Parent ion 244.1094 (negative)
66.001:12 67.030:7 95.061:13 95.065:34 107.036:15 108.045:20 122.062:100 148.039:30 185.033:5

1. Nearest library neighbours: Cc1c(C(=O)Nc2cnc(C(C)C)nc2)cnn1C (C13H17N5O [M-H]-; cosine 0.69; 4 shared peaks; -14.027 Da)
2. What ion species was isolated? [M-H]-
3. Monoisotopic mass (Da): 245.1164
4. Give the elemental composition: C13H15N3O2
5. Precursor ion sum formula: C13H14N3O2-
6. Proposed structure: CCn1cc(C(=O)Nc2ccc(C)c(O)c2)cn1
7. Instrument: Bruker timsTOF Pro 2
8. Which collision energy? 60 eV
9. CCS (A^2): 156.5
